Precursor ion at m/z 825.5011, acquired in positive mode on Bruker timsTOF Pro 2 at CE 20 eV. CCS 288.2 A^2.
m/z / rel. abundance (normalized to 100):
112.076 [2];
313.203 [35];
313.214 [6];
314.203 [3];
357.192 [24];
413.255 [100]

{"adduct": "[2M+H]+", "formula": "C23H32N4O3", "smiles": "CC(C)(C)OC(=O)N1CCC(C(=O)N2CCC(c3c[nH]c4ncccc34)CC2)CC1"}
